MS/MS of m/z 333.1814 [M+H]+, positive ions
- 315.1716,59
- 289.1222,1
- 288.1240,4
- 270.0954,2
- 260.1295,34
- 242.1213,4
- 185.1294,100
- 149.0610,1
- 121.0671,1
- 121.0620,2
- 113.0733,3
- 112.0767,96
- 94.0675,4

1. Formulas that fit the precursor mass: C18H24N2O4 (+1.6 ppm), C16H26F2N2OS (+2.2 ppm), C16H29FN2S2 (-4.5 ppm), C16H21FN6O (-5.9 ppm); 34 CHNOPSFCl formulas within 10 ppm
2. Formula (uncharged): C18H24N2O4
3. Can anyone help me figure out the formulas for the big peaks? 315.1716 C18H23N2O3+; 185.1294 C9H17N2O2+; 112.0767 C6H10NO+
4. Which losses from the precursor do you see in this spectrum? H2O (water) to 315.1716
5. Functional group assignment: amide; phenol; benzene ring; pyrrolidine
6. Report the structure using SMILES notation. CN(C)C(=O)C1CC2OCCC2N1C(=O)CCc1ccccc1O
7. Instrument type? Bruker timsTOF Pro 2
8. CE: 20 eV
9. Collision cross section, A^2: 169.9
